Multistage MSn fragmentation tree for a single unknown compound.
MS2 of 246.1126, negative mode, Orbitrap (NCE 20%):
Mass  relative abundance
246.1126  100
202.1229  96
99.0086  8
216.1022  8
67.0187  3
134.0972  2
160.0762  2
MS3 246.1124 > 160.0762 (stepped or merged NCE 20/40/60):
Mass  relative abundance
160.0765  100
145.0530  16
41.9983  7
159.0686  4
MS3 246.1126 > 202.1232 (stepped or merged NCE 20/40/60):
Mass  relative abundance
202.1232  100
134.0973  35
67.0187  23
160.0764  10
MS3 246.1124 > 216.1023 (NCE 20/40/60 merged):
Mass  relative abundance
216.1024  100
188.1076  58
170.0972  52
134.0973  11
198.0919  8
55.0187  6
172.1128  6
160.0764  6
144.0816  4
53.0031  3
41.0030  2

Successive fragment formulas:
C14H16NO3- -(C4H6O2)-> C10H10NO-
C14H16NO3- -(CO2)-> C13H16NO-
C14H16NO3- -(CH2O)-> C13H14NO2-
- Precursor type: [M-H]-
- MolecularFormula: C14H17NO3
- Suggested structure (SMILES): Cc1cc(C)c(N2CC(C(=O)O)CC2=O)c(C)c1
